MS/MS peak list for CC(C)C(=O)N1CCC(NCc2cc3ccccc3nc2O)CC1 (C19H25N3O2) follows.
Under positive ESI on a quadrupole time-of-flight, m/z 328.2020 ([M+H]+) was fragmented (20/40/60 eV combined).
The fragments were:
major: 130.066 [C9H8N+]; 158.061 [C10H8NO+]; 328.203 [C19H26N3O2+] | moderate: 103.055 | minor: 115.055
Ion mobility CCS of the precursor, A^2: 181.6
